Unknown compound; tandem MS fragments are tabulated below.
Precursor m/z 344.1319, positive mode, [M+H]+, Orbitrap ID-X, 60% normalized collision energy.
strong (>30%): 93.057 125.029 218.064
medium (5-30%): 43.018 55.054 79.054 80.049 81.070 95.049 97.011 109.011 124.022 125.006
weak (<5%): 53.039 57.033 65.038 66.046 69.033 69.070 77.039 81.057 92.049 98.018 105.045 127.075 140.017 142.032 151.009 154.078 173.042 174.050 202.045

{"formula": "C19H21NO3S", "smiles": "C1(C)CC(C(=O)N=S(=O)(c2ccccc2)c2ccccc2)CCO1"}
